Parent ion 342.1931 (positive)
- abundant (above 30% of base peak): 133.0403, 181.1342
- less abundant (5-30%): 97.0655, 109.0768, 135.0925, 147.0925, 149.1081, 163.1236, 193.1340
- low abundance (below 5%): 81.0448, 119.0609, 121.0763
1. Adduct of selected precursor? [M+H]+
2. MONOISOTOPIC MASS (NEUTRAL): 341.1852
3. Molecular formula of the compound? C18H23N5O2
4. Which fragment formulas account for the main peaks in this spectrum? 193.1340 C11H17N2O+, 181.1342 C10H17N2O+, 135.0925 C8H11N2+, 133.0403 C7H5N2O+, 109.0768 C6H9N2+
5. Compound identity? 5-cyano-N-{[(2R,3S)-2-(1-ethyl-1H-pyrazol-5-yl)oxan-3-yl]methyl}-1-methyl-1H-pyrrole-2-carboxamide
6. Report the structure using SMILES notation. CCn1nccc1C1OCCCC1CNC(=O)c1ccc(C#N)n1C
7. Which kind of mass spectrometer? Bruker timsTOF Pro 2
8. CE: 40 eV
9. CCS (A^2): 185.5
